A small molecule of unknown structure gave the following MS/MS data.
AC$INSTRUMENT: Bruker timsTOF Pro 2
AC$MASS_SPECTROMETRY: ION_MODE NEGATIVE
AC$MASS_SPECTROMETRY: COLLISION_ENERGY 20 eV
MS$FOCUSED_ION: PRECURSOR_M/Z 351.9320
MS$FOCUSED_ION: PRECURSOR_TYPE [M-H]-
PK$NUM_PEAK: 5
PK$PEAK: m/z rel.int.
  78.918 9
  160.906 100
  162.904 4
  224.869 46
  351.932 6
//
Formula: C10H12BrNO4S2. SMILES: CC1CCN(S(=O)(=O)c2sccc2Br)C1C(=O)O.
